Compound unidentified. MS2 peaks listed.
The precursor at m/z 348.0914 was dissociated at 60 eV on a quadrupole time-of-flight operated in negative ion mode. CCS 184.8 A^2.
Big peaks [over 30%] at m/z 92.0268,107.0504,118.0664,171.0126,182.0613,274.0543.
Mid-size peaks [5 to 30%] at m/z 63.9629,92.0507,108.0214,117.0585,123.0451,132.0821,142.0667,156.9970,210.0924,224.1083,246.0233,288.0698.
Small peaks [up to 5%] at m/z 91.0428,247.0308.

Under [M-H]-, neutral M equals 348.0914 + 1.0073 = 349.0987 Da.
Even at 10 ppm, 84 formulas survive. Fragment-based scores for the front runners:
C17H19NO5S +0.8 ppm, 100%
C10H19N7O3S2 -1.2 ppm, 99%
C11H20N5O4PS +3.8 ppm, 100%
Coverage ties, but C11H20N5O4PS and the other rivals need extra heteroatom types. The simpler C17H19NO5S is right (+0.8 ppm; RDBE 9).
Peak-by-peak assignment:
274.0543 C14H12NO3S-, loss of C3H6O2
171.0126 C7H7O3S-, loss of C10H11NO2
118.0664 C8H8N-, loss of C9H10O5S
107.0504 C7H7O-, loss of C10H11NO4S
92.0268 C6H4O-, loss of C11H14NO4S
Candidate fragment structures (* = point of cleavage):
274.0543 *Cc1ccc(NS(=O)(=O)c2cccc(OC)c2)cc1
171.0126 *S(=O)(=O)c1cccc(OC)c1
107.0504 *c1cccc(OC)c1
92.0268 *Oc1cccc(*)c1
It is 3-[4-(3-methoxybenzenesulfonamido)phenyl]-2-methylpropanoic acid, C17H19NO5S; SMILES string c1ccc(S(=O)(=O)Nc2ccc(CC(C)C(=O)O)cc2)cc1OC.
